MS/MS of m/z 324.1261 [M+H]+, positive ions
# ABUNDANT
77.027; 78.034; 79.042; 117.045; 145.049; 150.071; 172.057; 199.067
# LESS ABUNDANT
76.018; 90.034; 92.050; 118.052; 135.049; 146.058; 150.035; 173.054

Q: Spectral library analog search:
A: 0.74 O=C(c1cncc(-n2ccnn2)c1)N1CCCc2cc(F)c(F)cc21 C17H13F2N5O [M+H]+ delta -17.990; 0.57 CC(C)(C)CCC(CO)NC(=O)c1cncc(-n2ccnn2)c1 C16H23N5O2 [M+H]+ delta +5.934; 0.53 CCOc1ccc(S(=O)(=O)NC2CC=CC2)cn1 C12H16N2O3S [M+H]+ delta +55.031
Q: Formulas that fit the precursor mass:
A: C17H14FN5O (+1.8 ppm), C9H21N7O2S2 (-3.1 ppm), C7H20F3N7S2 (+4.5 ppm); 45 CHNOPSFCl formulas within 10 ppm
Q: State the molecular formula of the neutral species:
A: C17H14FN5O
Q: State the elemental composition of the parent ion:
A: C17H15FN5O+
Q: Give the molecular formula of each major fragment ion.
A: 199.067 C12H8FN2+; 150.071 C9H9FN+; 78.034 C5H4N+
Q: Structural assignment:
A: O=C(c1cncc(-n2ccnn2)c1)N1CCCc2ccc(F)cc21
Q: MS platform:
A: Bruker timsTOF Pro 2
Q: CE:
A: 60 eV
Q: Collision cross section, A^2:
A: 176.8
